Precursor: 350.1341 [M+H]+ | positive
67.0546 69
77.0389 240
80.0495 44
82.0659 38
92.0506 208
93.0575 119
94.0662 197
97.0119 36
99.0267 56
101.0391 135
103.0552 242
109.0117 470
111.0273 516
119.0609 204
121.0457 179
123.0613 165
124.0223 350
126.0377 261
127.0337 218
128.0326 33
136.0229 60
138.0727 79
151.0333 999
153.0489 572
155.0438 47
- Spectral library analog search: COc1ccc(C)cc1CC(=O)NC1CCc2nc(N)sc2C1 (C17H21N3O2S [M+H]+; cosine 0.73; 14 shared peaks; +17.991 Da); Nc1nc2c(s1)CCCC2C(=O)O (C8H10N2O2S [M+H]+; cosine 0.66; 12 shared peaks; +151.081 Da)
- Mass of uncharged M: 349.1260
- Provide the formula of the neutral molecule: C17H20FN3O2S
- Peak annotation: 138.0727 C8H9FN+, 126.0377 C6H8NS+, 123.0613 C8H8F+, 121.0457 C8H6F+, 101.0391 C8H5+, 93.0575 C6H7N+, 80.0495 C5H6N+, 77.0389 C6H5+
- Structural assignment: C(C)(OC)(C(=O)NC1CCc2nc(N)sc2C1)c1ccccc1F
- Instrument: Bruker timsTOF Pro 2
- Energy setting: 60 eV
- CCS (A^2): 181.7
